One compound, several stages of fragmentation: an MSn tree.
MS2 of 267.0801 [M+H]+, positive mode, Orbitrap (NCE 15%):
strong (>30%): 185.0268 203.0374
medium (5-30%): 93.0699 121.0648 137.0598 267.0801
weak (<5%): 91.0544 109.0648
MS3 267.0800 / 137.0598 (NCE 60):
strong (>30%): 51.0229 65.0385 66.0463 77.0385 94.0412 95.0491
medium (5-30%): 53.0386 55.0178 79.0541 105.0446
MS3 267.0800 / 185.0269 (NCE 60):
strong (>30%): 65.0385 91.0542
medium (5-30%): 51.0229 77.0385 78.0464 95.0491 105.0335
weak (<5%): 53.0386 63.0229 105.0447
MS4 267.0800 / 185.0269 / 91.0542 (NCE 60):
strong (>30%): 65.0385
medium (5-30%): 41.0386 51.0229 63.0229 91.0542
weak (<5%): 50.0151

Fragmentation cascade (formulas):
C12H15N2O3S+, minus C4H6N2 gives C8H9O3S+, minus CH2O3S gives C7H7+
{"formula": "C12H14N2O3S", "smiles": "COc1ccc(C)cc1S(=O)(=O)n1ccc(C)n1"}
